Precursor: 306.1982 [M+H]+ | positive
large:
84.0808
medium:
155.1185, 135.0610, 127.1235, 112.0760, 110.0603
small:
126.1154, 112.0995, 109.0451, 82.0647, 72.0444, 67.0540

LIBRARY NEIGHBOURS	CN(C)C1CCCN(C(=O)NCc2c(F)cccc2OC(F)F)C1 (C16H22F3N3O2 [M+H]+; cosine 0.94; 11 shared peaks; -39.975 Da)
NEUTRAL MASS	305.1903
FORMULA	C17H24FN3O
FRAGMENTS	155.1185 C8H15N2O+, 127.1235 C7H15N2+, 84.0808 C5H10N+
SMILES	CN(C)C1CCCN(C(=O)NC2CC2c2ccc(F)cc2)C1
INSTRUMENT	Bruker timsTOF Pro 2
COLLISION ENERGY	40 eV
CCS	176.6
